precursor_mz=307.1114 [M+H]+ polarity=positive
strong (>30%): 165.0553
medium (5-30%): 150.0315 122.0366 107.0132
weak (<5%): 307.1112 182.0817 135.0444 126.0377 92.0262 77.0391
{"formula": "C15H18N2O3S", "fragments": "182.0817 C9H12NO3+; 165.0553 C9H9O3+; 150.0315 C8H6O3+; 126.0377 C6H8NS+; 122.0366 C7H6O2+", "diagnostic_ions": "77.0391 = phenyl", "smiles": "COc1cccc(OC)c1C(=O)NC(C)c1csc(C)n1", "name": "2,6-dimethoxy-N-[1-(2-methyl-1,3-thiazol-4-yl)ethyl]benzamide", "instrument": "Bruker timsTOF Pro 2", "collision_energy": "stepped 20/40/60 eV", "ccs": "168.8"}
